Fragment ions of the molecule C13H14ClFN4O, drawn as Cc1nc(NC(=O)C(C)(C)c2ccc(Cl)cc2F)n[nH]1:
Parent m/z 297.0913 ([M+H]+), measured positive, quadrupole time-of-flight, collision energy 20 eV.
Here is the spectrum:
INTENSE (above 30% of base peak): 99.0672 171.0378
MODERATE (5-30%): 297.0921
FAINT (below 5%): 143.0065
